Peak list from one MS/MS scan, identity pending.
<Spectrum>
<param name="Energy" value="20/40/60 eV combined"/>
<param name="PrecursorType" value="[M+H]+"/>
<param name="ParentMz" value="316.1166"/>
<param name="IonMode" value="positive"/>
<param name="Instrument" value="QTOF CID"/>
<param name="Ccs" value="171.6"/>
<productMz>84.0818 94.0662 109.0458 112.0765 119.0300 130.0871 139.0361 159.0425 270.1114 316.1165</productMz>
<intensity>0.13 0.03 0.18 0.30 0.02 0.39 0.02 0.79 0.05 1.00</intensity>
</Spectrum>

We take [M+H]+, so the intact neutral weighs 316.1166 - 1.0073 = 315.1093 Da.
Of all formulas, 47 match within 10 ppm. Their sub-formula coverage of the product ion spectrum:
C11H18N5O4P -1.0 ppm, 89%
C15H16F3NO3 +3.5 ppm, 100%
C13H13N7O3 +4.2 ppm, 90%
C9H17F3N5O2P +6.8 ppm, 98%
C10H14F5N5O -8.0 ppm, 98%
Formula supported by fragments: C15H16F3NO3, +3.5 ppm, RDBE 7.
Candidate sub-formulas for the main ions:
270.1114 C14H15F3NO+, loss of formic acid (or H2O + CO) (CH2O2)
159.0425 C8H6F3+, loss of C7H11NO3
130.0871 C6H12NO2+, loss of C9H5F3O
112.0765 C6H10NO+, loss of C9H7F3O2
84.0818 C5H10N+, loss of C10H7F3O3; tetrahydropyridinium (piperidine type)
Likely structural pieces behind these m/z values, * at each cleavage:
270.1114 *C1CCN(C(=O)Cc2ccc(C(F)(F)F)cc2)CC1
159.0425 *Cc1ccc(C(F)(F)F)cc1
130.0871 *N1CCC(C(=O)O)CC1
84.0818 *C1CCN(*)CC1
All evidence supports C15H16F3NO3 with the connectivity O=C(O)C1CCN(C(=O)Cc2ccc(C(F)(F)F)cc2)CC1.
